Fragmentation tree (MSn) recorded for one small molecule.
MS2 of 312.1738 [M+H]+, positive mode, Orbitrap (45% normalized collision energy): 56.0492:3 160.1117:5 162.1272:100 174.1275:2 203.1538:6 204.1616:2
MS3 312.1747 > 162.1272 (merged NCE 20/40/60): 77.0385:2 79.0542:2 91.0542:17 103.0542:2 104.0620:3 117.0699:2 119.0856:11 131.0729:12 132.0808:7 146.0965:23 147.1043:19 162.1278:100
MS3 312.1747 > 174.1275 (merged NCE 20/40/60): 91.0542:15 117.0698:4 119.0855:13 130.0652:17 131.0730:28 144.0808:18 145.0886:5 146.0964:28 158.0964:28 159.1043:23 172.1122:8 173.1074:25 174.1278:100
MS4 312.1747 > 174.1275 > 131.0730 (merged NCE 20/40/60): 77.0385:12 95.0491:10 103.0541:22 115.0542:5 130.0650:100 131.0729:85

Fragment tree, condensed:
C15H26N3O2S+ -(C4H10N2O2S)-> C11H16N+
C15H26N3O2S+ -(C3H10N2O2S)-> C12H16N+ -(C3H7)-> C9H9N+
FORMULA: C15H25N3O2S
SMILES: Cc1cc(C)c(N2CCN(S(=O)(=O)N(C)C)CC2)c(C)c1
